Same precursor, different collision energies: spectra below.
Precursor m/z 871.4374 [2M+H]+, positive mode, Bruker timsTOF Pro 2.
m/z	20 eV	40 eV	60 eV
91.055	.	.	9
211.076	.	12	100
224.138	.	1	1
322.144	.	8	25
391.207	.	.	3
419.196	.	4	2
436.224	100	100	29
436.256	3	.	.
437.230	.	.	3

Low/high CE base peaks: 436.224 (C25H30N3O4+) / 211.076 (C14H11O2+).
Which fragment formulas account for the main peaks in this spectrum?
436.224 C25H30N3O4+, 322.144 C20H20NO3+, 211.076 C14H11O2+
From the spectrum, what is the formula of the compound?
C25H29N3O4
Which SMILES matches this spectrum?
NC(=O)C1CCCN1C(=O)C1CCN(C(=O)c2ccc(OCc3ccccc3)cc2)CC1
Name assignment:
1-{1-[4-(benzyloxy)benzoyl]piperidine-4-carbonyl}pyrrolidine-2-carboxamide
